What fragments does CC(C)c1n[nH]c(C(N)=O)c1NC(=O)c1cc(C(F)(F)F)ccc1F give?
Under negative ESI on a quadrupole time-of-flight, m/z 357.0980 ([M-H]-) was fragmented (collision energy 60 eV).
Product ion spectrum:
30-100%: [143.0114]
5-30%: [92.9949,134.0359,150.0673,163.0172,278.0524]
0-5%: [123.0050,135.0432,149.0830,277.0714]
CCS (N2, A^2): 189.0
